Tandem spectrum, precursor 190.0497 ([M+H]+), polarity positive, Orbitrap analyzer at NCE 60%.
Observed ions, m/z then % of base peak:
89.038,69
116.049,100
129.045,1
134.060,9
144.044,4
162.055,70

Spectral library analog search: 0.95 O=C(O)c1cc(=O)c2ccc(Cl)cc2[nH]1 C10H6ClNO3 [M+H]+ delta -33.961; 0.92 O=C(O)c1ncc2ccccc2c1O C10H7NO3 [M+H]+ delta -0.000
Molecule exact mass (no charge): 189.0426
Molecular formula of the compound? C10H7NO3
Identified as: kynurenic acid
Structure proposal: O=C(O)c1cc(=O)c2ccccc2[nH]1
